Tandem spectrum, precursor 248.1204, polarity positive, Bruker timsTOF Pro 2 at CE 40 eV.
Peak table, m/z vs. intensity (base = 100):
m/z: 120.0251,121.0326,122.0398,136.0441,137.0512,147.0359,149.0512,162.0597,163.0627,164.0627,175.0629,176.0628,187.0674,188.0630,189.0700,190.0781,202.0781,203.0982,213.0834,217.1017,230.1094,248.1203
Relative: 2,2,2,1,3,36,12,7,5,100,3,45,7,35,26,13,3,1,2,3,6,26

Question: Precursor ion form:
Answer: [M+H]+
Question: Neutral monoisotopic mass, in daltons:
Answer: 247.1121
Question: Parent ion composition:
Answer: C13H15FN3O+
Question: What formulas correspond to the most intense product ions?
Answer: 230.1094 C13H13FN3+; 190.0781 C10H9FN3+; 188.0630 C10H7FN3+; 187.0674 C11H8FN2+; 176.0628 C9H7FN3+; 164.0627 C8H7FN3+; 149.0512 C8H6FN2+; 147.0359 C8H4FN2+
Question: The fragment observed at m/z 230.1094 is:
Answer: C13H13FN3+
Question: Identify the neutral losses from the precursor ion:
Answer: H2O (water) to 230.1094
Question: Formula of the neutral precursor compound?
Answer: C13H14FN3O
Question: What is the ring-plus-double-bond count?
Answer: 8
Question: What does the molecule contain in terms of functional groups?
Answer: alcohol, aniline nitrogen, benzene ring, pyrrolidine, pyrimidine, aryl fluoride
Question: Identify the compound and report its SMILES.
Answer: OCC1CCCN1c1ncnc2ccc(F)cc12
